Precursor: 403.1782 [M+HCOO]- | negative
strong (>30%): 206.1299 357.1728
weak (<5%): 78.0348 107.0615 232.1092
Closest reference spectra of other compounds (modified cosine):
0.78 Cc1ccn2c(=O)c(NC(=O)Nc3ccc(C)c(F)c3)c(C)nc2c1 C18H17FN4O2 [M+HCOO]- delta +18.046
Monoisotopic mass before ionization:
358.1805
Candidate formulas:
C19H23FN4O2 (-1.4 ppm), C10H25F2N8O2P (-1.7 ppm), C21H27ClN2O (-3.3 ppm), C19H26N4OS (-7.6 ppm), C14H23FN6O4 (+9.8 ppm); 58 CHNOPSFCl formulas within 10 ppm
Empirical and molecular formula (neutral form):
C19H23FN4O2
Structure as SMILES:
CCCC(NC(=O)NCc1ccc(F)cc1)C(=O)NCc1cccnc1
Which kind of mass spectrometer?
Bruker timsTOF Pro 2
Collision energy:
stepped 20/40/60 eV
Collision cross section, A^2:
271.7
